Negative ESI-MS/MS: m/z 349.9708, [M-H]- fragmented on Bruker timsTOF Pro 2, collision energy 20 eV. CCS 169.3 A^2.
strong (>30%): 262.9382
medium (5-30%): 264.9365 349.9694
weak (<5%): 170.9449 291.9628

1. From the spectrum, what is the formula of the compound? C11H14BrNO5S
2. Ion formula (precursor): C11H13BrNO5S-
3. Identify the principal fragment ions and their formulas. 262.9382 C8H8BrO3S-; 170.9449 C6H4BrO-
4. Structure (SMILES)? CCOc1ccc(S(=O)(=O)N(C)CC(=O)O)cc1Br
5. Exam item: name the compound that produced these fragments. 2-(N-methyl-3-bromo-4-ethoxybenzenesulfonamido)acetic acid
